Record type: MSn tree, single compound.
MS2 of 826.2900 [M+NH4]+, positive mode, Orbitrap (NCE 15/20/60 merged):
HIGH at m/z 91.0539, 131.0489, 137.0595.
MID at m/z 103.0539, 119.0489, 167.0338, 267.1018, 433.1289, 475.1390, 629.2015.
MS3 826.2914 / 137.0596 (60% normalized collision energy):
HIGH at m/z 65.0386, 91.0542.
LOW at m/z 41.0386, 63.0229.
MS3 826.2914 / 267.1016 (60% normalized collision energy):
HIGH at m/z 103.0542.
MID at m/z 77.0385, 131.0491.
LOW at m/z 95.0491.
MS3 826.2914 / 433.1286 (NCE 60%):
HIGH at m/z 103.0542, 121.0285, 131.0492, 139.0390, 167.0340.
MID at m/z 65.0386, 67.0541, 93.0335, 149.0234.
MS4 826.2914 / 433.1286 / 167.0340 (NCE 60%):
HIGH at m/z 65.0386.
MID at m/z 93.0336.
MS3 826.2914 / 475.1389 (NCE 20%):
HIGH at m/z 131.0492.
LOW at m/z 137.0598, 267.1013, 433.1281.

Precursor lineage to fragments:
C41H48NO17+, minus C33H39NO15 gives C8H9O2+
C41H48NO17+, minus C24H33NO14 gives C17H15O3+
C41H48NO17+, minus C16H27NO10 gives C25H21O7+
C41H48NO17+, minus C14H25NO9 gives C27H23O8+
1. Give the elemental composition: C41H44O17
2. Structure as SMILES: O=C(C=Cc1ccccc1)OCC=C1C(OC2OC(CO)C(O)C(O)C2O)OC=C(C(=O)OCCc2ccc(O)c(O)c2)C1CC(=O)OCCc1ccc(O)c(O)c1
